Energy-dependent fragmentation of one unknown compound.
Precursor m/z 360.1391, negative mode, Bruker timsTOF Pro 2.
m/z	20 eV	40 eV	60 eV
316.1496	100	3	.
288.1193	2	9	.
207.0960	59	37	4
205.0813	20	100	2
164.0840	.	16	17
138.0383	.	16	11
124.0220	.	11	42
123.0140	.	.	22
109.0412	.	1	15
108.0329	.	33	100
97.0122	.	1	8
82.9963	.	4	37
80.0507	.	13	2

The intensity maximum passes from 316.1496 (C17H22N3OS-) at low energy to 108.0329 (C5H4N2O-) at high energy.
Adduct	[M-H]-
Fragments	316.1496 C17H22N3OS-; 164.0840 C8H10N3O-; 138.0383 C7H8NS-; 124.0220 C6H6NS-; 109.0412 C5H5N2O-; 108.0329 C5H4N2O-; 82.9963 C4H3S-; 80.0507 C5H6N-
Formula	C18H23N3O3S
Name	3-({4-[(3-cyclobutyl-1,2,4-oxadiazol-5-yl)methyl]piperidin-1-yl}methyl)thiophene-2-carboxylic acid
Smiles	O=C(O)c1sccc1CN1CCC(Cc2nc(C3CCC3)no2)CC1
